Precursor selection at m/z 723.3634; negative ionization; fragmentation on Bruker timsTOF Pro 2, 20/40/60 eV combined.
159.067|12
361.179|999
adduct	[2M-H]-
neutral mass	362.1855
formula	C20H22N6O
smiles	Cc1ccc(N2CCC(C(=O)Nc3ccc(-c4nnc[nH]4)cc3)CC2)nc1
